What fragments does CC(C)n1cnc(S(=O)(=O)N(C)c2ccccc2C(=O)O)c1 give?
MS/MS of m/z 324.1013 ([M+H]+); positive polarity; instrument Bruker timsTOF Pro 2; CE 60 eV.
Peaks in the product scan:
m/z  INTENSITY  label
77.039  98  C6H5+
78.046  103  C6H6+
91.054  58  C7H7+
104.050  1000  C7H6N+
106.064  131  C7H8N+
116.050  86  C8H6N+
130.992  36  C3H3N2O2S+
132.045  56  C8H6NO+
133.053  48  C8H7NO+
134.060  48  C8H8NO+
185.059  217
200.082  41
Ion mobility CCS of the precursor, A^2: 171.2
